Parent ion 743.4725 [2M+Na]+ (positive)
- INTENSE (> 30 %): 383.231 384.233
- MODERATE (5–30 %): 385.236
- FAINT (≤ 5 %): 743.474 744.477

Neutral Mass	360.2413
Formula	C21H32N2O3
Precursor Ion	C42H64N4NaO6+
Rdbe	7
Instrument	Bruker timsTOF Pro 2
Collision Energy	stepped 20/40/60 eV
Ccs	275.5
